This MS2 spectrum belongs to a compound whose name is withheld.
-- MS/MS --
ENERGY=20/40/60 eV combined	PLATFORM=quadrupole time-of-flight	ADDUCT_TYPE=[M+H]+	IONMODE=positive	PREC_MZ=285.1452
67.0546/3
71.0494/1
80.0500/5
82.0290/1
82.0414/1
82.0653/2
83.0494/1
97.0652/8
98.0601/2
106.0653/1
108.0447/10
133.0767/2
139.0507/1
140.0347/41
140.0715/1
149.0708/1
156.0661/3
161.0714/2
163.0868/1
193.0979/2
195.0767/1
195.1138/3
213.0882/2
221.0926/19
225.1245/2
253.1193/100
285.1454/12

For [M+H]+ the neutral molecule weighs 285.1452 - 1.0073 = 284.1379.
Formula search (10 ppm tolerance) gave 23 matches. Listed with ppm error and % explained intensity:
C12H26FO2PS +1.4 ppm, 64%
C13H20N2O5 +2.5 ppm, 90%
C11H22F2N2O2S +3.2 ppm, 86%
Since C13H20N2O5 explains more fragment intensity than any rival, it was chosen (+2.5 ppm, RDBE 5).
How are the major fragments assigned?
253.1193 C12H17N2O4+, loss of methanol (CH4O)
221.0926 C11H13N2O3+, loss of C2H8O2
140.0347 C6H6NO3+, loss of C7H15NO2
108.0447 C6H6NO+, loss of C7H15NO4
97.0652 C6H9O+, loss of C7H12N2O4
80.0500 C5H6N+, loss of C8H15NO5
Formula C13H20N2O5 - structure COCc1cc(C(=O)N2CC(OC)CC2COC)no1.
A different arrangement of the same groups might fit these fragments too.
